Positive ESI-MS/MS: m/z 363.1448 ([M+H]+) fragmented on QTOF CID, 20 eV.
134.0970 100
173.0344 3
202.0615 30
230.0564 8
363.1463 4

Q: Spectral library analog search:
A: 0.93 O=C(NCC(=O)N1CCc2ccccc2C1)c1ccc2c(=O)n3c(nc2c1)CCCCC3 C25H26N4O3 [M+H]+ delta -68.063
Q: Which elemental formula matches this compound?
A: C20H18N4O3
Q: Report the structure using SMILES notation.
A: c1ccc2c(C(=O)NCC(=O)N3CCc4ccccc4C3)n[nH]c(=O)c2c1
